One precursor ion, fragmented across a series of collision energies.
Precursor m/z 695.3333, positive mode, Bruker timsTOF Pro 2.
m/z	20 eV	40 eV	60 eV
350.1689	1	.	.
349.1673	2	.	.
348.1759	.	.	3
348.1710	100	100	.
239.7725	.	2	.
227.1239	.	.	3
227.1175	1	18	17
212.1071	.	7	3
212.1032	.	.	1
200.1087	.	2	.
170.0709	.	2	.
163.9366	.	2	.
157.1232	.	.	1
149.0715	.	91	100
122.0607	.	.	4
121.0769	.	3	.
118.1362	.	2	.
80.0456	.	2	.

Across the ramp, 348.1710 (C21H22N3O2+) is the base peak at the low end and 149.0715 (C8H9N2O+) at the high end.
{"adduct": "[2M+H]+", "fragments": "348.1710 C21H22N3O2+; 227.1175 C14H15N2O+; 149.0715 C8H9N2O+", "formula": "C21H21N3O2", "smiles": "COc1ccc2[nH]cc(C3=CCN(C(=O)c4ccc(C)nc4)CC3)c2c1"}
